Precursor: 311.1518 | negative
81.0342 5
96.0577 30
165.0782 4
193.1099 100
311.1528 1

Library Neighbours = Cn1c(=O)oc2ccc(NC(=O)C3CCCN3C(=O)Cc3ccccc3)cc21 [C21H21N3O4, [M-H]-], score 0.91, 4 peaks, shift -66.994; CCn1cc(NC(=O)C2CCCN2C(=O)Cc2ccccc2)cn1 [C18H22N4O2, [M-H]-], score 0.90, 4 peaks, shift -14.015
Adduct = [M-H]-
Formula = C17H20N4O2
Smiles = Cn1nccc1NC(=O)C1CCCN1C(=O)Cc1ccccc1
Name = N-(1-methyl-1H-pyrazol-5-yl)-1-(2-phenylacetyl)pyrrolidine-2-carboxamide
Instrument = Bruker timsTOF Pro 2
Collision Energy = 20/40/60 eV combined
Ccs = 176.3
